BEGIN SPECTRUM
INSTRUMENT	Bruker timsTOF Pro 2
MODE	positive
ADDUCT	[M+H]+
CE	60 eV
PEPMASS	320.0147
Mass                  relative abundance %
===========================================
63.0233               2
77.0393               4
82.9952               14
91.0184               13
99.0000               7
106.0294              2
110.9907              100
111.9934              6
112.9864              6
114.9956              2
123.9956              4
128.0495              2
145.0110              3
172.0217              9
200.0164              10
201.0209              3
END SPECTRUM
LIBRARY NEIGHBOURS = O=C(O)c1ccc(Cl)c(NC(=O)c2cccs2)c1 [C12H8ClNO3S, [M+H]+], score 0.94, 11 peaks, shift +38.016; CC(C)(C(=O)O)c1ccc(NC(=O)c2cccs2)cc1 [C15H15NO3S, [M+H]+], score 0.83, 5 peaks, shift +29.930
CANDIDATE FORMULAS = C15H10ClNO3S (+1.4 ppm), C7H8F3N3O6S (-3.7 ppm), C15H4F3NO4 (-5.7 ppm), C8H4F3N7O2S (-7.9 ppm); 77 CHNOPSFCl formulas within 10 ppm
FORMULA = C15H10ClNO3S
DIAGNOSTIC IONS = 77.0393 = phenyl
GROUPS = ester, amide, benzene ring, thiophene, aryl chloride, alkyne
SMILES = C#CCOC(=O)c1ccc(Cl)c(NC(=O)c2cccs2)c1
